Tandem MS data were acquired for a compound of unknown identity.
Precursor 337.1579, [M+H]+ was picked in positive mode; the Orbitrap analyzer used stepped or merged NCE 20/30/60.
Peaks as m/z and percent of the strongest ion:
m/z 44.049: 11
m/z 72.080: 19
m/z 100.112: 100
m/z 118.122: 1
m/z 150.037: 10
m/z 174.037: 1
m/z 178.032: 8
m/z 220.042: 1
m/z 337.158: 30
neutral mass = 336.1508
formula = C17H24N2O3S
smiles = CCN(CC)CCOC(=O)CC1(C)Sc2ccccc2NC1=O
